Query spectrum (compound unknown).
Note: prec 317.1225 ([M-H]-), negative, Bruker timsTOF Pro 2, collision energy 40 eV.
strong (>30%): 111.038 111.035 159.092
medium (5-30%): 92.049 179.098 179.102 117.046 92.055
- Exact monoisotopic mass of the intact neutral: 318.1292
- Major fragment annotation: 159.092 C10H11N2-, 111.035 C5H4FN2-, 92.049 C6H6N-
- Molecular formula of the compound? C16H16F2N4O
- Which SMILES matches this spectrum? O=C(Nc1ccncc1F)N1CCN(c2ccccc2F)CC1
